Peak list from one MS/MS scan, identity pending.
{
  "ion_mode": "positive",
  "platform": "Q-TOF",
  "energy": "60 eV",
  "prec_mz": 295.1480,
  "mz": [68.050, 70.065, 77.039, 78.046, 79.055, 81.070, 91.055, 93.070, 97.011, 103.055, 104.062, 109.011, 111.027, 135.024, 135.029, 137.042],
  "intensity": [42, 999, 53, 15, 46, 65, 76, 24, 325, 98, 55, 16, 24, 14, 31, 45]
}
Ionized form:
[M+H]+
Q: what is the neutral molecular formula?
C15H22N2O2S
Please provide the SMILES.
O=C(NC1CCC(O)CC1)N1CCCC1c1cccs1
